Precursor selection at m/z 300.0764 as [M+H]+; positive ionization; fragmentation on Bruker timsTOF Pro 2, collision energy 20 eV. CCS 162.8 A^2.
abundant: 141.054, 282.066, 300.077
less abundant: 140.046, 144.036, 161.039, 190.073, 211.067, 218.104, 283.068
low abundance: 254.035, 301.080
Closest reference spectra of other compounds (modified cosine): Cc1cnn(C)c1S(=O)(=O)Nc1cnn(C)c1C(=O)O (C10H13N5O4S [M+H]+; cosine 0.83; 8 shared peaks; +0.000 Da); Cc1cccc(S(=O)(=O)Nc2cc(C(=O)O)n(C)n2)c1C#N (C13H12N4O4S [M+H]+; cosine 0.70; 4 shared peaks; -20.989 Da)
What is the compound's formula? C10H13N5O4S
Fragment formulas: 282.066 C10H12N5O3S+; 161.039 C5H9N2O2S+; 140.046 C5H6N3O2+
Annotated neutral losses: H2O (water) to 282.066
Suggested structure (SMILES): C(=O)(O)c1c(NS(=O)(=O)c2ccnn2CC)cnn1C
